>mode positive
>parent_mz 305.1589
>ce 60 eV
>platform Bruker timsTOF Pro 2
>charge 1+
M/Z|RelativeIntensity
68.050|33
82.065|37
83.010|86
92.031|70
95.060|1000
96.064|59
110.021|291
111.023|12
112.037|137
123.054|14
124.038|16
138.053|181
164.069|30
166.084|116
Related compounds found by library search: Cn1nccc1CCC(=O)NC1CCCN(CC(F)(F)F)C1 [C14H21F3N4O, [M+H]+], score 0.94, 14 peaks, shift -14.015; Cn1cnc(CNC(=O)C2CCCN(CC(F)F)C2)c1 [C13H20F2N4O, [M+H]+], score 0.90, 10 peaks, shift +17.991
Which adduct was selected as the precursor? [M+H]+
Which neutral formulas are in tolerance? C13H19F3N4O (+1.7 ppm), C14H24O7 (-1.9 ppm), C10H20F4N4O2 (-2.0 ppm), C15H25FO3S (+2.6 ppm), C8H22F2N6O2S (+7.6 ppm); 23 CHNOPSFCl formulas within 10 ppm
Elemental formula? C13H19F3N4O
Give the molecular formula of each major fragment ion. 138.053 C5H7F3N+; 110.021 C3H3F3N+; 95.060 C5H7N2+
Putative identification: 2-(1-methyl-1H-pyrazol-4-yl)-N-[1-(2,2,2-trifluoroethyl)piperidin-4-yl]acetamide
Tentative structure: Cn1cc(CC(=O)NC2CCN(CC(F)(F)F)CC2)cn1
